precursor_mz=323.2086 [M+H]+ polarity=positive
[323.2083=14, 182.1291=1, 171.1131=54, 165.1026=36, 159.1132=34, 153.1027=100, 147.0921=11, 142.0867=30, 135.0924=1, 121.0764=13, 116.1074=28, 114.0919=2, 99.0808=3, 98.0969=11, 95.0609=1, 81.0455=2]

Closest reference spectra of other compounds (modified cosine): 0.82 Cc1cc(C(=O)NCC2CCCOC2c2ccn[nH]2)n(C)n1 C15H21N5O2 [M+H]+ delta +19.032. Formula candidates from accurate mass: C14H31N2O4P (-2.5 ppm), C16H26N4O3 (+2.6 ppm), C11H27ClN8O (+5.2 ppm), C10H27N8O2P (+5.8 ppm), C21H26N2O (-9.9 ppm); 17 CHNOPSFCl formulas within 10 ppm. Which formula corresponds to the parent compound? C16H26N4O3. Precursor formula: C16H27N4O3+. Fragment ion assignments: 171.1131 C8H15N2O2+; 165.1026 C9H13N2O+; 159.1132 C7H15N2O2+; 153.1027 C8H13N2O+; 147.0921 C9H11N2+; 142.0867 C7H12NO2+; 121.0764 C7H9N2+; 116.1074 C6H14NO+. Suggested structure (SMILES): CC1C(O)CCCN1C(=O)NCC1CCCOC1c1cn[nH]c1. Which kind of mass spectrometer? Bruker timsTOF Pro 2. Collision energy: 20 eV. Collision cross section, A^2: 178.3.
